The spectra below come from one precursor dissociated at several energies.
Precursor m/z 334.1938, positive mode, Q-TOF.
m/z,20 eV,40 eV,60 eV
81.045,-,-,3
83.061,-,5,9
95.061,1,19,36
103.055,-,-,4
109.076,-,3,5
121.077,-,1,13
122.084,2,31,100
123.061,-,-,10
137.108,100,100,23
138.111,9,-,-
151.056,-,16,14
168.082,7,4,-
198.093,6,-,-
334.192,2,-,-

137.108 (C8H13N2+) is most intense at low collision energy but is overtaken by 122.084 (C7H10N2+) at high collision energy.
Adduct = [M+H]+
Formula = C18H24FN3O2
Smiles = CC(C)(C)c1n[nH]cc1CNCCc1cc(F)cc2c1OCOC2
Name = [(3-tert-butyl-1H-pyrazol-4-yl)methyl][2-(6-fluoro-2,4-dihydro-1,3-benzodioxin-8-yl)ethyl]amine
